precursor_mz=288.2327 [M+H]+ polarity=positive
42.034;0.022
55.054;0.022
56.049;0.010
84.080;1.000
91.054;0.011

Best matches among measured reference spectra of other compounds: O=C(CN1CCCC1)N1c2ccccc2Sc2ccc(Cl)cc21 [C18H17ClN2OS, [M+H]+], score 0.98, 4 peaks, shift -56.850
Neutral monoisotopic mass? 287.2249
What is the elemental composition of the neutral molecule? C19H29NO
Annotated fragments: 84.080 C5H10N+
How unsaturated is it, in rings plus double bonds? 6
Classification: Organic nitrogen compounds > Organonitrogen compounds > Amines
Deduced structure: OC(CCN1CCCC1)(c1ccccc1)C1CCCCC1
So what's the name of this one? PROCYCLIDINE
Which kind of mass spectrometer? Orbitrap ID-X
Energy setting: 60% (normalized)
